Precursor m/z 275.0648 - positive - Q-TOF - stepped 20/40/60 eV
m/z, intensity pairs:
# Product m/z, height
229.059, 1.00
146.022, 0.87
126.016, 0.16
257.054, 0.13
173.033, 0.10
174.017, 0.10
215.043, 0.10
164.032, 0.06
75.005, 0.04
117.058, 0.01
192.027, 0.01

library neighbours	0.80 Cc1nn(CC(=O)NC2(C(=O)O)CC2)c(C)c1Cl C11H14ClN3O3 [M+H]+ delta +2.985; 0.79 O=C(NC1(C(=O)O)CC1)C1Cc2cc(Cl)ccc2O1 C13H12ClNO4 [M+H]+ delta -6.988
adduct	[M+H]+
neutral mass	274.0565
candidate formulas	C11H9F3N2O3 (+3.6 ppm), C10H20Cl2O2S (+5.2 ppm), C9H6F4N6 (-5.4 ppm), C8H13F3N2O3S (-8.7 ppm), C8H10N4O7 (+9.4 ppm); 41 CHNOPSFCl formulas within 10 ppm
formula	C11H9F3N2O3
neutral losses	H2O (water) to 257.054, CH2O2 (formic acid (or H2O + CO)) to 229.059
smiles	C1(NC(=O)c2ccc(C(F)(F)F)cn2)(C(=O)O)CC1
name	1-[5-(trifluoromethyl)pyridine-2-amido]cyclopropane-1-carboxylic acid
